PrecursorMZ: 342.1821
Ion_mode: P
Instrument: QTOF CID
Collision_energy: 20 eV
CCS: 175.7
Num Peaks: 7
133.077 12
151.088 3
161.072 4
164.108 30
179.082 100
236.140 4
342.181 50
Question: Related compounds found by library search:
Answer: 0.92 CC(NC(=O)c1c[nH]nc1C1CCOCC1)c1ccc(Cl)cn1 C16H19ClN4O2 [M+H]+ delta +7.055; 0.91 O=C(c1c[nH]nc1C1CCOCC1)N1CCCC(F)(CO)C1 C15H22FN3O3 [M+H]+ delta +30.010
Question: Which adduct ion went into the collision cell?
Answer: [M+H]+
Question: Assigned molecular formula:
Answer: C19H23N3O3
Question: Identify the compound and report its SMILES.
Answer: CC1CN(C(=O)c2c[nH]nc2C2CCOCC2)Cc2ccccc2O1
Question: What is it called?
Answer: 2-methyl-4-[3-(oxan-4-yl)-1H-pyrazole-4-carbonyl]-2,3,4,5-tetrahydro-1,4-benzoxazepine
